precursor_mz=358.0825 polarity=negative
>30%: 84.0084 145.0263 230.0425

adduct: [M+Cl]-
neutral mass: 323.1133
formula: C17H16F3NO2
precursor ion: C17H16ClF3NO2-
fragments: 84.0084 C3H2NO2-
smiles: FC(F)(F)c1cccc(C(=O)NCC(O)Cc2ccccc2)c1
instrument: Orbitrap ID-X
collision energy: 60% (normalized)
